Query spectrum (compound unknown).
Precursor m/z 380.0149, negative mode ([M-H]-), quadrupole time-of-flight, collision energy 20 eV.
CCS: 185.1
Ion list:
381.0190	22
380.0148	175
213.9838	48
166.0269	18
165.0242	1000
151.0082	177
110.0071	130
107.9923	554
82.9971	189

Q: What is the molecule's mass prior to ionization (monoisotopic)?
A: 381.0218
Q: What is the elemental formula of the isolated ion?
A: C15H12Cl2N5OS-
Q: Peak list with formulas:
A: 213.9838 C9H6Cl2NO-, 151.0082 C5H3N4S-, 82.9971 C4H3S-
Q: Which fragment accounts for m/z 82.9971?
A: C4H3S-
Q: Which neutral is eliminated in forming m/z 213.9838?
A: C6H6N4S
Q: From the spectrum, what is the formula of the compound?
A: C15H13Cl2N5OS
Q: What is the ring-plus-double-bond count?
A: 11
Q: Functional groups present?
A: amide, benzene ring, thiophene, aryl chloride
Q: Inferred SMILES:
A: O=C(Cn1nnc(-c2cccs2)n1)NCCc1ccc(Cl)cc1Cl
